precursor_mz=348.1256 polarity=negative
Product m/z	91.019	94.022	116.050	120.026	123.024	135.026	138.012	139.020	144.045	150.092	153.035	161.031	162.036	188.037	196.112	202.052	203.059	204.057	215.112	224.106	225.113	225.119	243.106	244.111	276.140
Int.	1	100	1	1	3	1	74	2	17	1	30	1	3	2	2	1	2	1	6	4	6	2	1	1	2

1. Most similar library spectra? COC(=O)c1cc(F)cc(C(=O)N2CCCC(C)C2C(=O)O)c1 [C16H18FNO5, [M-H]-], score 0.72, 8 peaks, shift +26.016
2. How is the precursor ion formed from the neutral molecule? [M-H]-
3. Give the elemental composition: C18H20FNO5
4. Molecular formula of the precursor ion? C18H19FNO5-
5. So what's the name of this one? 1-[3-fluoro-5-(methoxycarbonyl)benzoyl]-octahydro-1H-indole-2-carboxylic acid
6. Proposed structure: COC(=O)c1cc(F)cc(C(=O)N2C(C(=O)O)CC3CCCCC32)c1
7. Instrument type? Bruker timsTOF Pro 2
8. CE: 60 eV
9. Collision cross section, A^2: 194.5
